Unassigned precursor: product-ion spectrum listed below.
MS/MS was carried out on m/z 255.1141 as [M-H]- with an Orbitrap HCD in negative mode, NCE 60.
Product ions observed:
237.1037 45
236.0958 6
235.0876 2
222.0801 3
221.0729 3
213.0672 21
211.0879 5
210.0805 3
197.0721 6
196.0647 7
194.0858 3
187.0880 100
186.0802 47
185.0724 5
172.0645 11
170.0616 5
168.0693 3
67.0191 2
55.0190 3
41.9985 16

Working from [M-H]-: M = 255.1141 + 1.0073 = 256.1214 Da.
Formula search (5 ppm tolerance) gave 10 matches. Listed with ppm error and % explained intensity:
C6H18FN6O2P +0.3 ppm, 83%
C7H18ClFN6O -0.3 ppm, 71%
C15H16N2O2 +0.8 ppm, 97%
C10H17ClN6 +4.1 ppm, 62%
The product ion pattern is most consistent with C15H16N2O2 (mass error +0.8 ppm, RDBE 9).
MS2 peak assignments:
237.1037 C15H13N2O-, loss of water (H2O)
213.0672 C12H9N2O2-, loss of C3H6
187.0880 C11H11N2O-, loss of C4H4O
186.0802 C11H10N2O-, loss of C4H5O
41.9985 CNO-, loss of C14H15NO; cyanate
Fragments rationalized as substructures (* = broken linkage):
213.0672 *C(=O)Nc1cc2c(C)cc(=O)[nH]c2cc1C
187.0880 *Nc1cc2c(C)cc(=O)[nH]c2cc1C
186.0802 *Nc1cc2c(C)cc(=O)[nH]c2cc1C
Structure: C1(C(=O)Nc2cc3c(C)cc(=O)[nH]c3cc2C)CC1 (C15H16N2O2).
A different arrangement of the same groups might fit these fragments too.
